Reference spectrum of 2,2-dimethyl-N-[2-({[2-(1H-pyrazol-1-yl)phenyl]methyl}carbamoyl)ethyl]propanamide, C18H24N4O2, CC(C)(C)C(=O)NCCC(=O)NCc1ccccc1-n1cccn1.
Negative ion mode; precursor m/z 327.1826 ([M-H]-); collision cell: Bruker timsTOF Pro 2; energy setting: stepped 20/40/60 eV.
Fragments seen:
{327.1830 <1.00>, 226.0985 <0.23>, 214.0987 <0.19>, 187.0867 <0.03>, 172.0875 <0.06>, 145.0773 <0.36>, 143.0612 <0.09>, 131.0616 <0.07>, 116.0513 <0.26>, 100.0771 <0.19>, 82.0299 <0.06>, 67.0305 <0.04>}
Collision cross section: 183.7
